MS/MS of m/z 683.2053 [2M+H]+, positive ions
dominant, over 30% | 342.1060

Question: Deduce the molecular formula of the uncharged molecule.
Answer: C15H14F3N3O3
Question: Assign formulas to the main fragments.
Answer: 342.1060 C15H15F3N3O3+
Question: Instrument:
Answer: Bruker timsTOF Pro 2
Question: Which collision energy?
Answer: 20 eV
Question: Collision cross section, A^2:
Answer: 241.3
